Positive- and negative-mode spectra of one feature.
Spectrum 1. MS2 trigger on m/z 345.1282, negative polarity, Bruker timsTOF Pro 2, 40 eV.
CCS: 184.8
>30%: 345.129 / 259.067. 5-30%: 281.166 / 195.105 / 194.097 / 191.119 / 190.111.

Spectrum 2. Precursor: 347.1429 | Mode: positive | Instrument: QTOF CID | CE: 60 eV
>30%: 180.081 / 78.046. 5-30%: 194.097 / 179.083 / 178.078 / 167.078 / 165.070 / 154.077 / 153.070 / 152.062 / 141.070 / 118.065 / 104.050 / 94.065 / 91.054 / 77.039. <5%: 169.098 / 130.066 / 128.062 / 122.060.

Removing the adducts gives 346.1355 from 345.1282 as [M-H]-, 346.1356 from 347.1429 as [M+H]+.
1. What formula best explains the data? C18H22N2O3S
2. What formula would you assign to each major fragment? from the [M+H]+ precursor, 141.070 C11H9+; 104.050 C7H6N+; 91.054 C7H7+; 78.046 C6H6+; 77.039 C6H5+
3. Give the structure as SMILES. c1ccc(C)cc1S(=O)(=O)Nc1cccc(CN2CCOCC2)c1
4. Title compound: 3-methyl-N-{3-[(morpholin-4-yl)methyl]phenyl}benzene-1-sulfonamide
